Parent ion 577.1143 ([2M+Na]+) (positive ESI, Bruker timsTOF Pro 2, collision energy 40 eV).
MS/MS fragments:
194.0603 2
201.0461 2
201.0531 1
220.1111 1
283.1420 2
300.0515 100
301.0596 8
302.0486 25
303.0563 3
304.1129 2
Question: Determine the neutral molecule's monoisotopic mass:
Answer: 277.0618
Question: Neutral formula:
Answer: C13H12ClN3O2
Question: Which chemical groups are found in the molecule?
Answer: amide, benzene ring, morpholine, pyrazole, aryl chloride
Question: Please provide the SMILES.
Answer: c12ccc(Cl)cc1c(C(=O)N1C3COCC1C3)n[nH]2
Question: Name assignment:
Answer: 5-chloro-3-{3-oxa-6-azabicyclo[3.1.1]heptane-6-carbonyl}-1H-indazole
